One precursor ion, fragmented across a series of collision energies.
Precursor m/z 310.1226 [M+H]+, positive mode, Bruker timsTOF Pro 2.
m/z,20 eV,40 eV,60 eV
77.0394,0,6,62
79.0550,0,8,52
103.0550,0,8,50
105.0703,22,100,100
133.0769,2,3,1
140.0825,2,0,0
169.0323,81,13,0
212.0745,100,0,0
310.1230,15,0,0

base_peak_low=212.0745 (C10H14NO2S+); base_peak_high=105.0703 (C8H9+)
What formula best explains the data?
C14H19N3O3S
SMILES:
CCc1noc(CN(C)S(=O)(=O)c2ccc(C)c(C)c2)n1
Identified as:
N-[(3-ethyl-1,2,4-oxadiazol-5-yl)methyl]-N,3,4-trimethylbenzene-1-sulfonamide
